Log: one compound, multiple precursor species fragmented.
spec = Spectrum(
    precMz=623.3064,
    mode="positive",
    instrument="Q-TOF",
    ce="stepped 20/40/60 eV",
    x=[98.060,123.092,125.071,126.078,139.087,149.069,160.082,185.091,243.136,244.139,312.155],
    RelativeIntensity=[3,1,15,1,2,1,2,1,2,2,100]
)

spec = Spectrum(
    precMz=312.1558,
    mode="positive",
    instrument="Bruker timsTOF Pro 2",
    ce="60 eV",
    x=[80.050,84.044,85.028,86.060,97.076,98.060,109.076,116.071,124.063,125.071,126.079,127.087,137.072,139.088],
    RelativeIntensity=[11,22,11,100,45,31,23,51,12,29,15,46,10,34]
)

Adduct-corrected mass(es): 311.1496 from 623.3064 as [2M+H]+, 311.1485 from 312.1558 as [M+H]+.
formula	C14H21N3O5
fragments	from the [M+H]+ precursor, 139.088 C7H11N2O+; 127.087 C6H11N2O+; 116.071 C5H10NO2+; 97.076 C5H9N2+; 86.060 C4H8NO+
smiles	Cc1nn(C)c(C)c1OCC(=O)N1CCOCC1CC(=O)O
